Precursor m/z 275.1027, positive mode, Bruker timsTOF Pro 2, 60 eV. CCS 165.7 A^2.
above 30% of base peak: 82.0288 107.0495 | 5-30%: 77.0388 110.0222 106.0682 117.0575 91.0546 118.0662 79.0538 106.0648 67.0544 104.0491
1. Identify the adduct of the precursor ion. [M+H]+
2. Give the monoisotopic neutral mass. 274.0954
3. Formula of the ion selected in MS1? C14H15N2O4+
4. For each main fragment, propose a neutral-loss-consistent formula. 118.0662 C8H8N+; 117.0575 C8H7N+; 110.0222 C5H4NO2+; 106.0648 C7H8N+; 91.0546 C7H7+; 82.0288 C4H4NO+; 79.0538 C6H7+; 77.0388 C6H5+
5. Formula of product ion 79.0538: C6H7+
6. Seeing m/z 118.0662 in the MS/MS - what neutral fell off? C6H7NO4
7. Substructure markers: 91.0546 = benzyl/tropylium; 77.0388 = phenyl
8. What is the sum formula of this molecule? C14H14N2O4
9. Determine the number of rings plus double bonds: 9
10. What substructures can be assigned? carboxylic acid; amide; benzene ring
11. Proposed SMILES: Cc1cc(C(=O)Nc2ccc(CCC(=O)O)cc2)on1
